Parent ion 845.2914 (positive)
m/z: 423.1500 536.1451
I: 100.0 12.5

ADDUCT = [2M+H]+
FORMULA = C22H22N4O3S
INSTRUMENT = Bruker timsTOF Pro 2
COLLISION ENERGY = stepped 20/40 eV
CCS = 278.2
